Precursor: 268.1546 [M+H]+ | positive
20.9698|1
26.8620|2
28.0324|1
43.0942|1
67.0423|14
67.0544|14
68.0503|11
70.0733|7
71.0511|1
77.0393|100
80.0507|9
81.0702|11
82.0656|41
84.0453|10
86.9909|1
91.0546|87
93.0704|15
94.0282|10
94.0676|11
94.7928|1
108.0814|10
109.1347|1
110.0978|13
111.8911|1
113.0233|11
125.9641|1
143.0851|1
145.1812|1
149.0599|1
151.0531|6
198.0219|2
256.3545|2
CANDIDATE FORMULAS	C14H21NO4 (+1.0 ppm), C8H22N5O3P (+4.9 ppm), C7H18FN7O3 (+6.8 ppm); 11 CHNOPSFCl formulas within 10 ppm
FORMULA	C14H21NO4
FRAGMENTS	93.0704 C7H9+; 91.0546 C7H7+; 82.0656 C5H8N+; 77.0393 C6H5+; 67.0423 C4H5N+
RDBE	5
GROUPS	carboxylic acid, amide
SMILES	CCOC1CC(NC(=O)C2CC2C(=O)O)C12CCC2
INSTRUMENT	Bruker timsTOF Pro 2
COLLISION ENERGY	60 eV
CCS	163.3
